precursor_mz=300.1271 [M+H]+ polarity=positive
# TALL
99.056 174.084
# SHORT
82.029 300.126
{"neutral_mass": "299.1194", "formula": "C12H15F2N5O2", "precursor_ion": "C12H16F2N5O2+", "smiles": "C(C)(Nc1cnn(CC(F)F)c1)C(=O)Nc1cc(C)no1", "name": "2-{[1-(2,2-difluoroethyl)-1H-pyrazol-4-yl]amino}-N-(3-methyl-1,2-oxazol-5-yl)propanamide", "instrument": "Bruker timsTOF Pro 2", "collision_energy": "20 eV", "ccs": "167.0"}
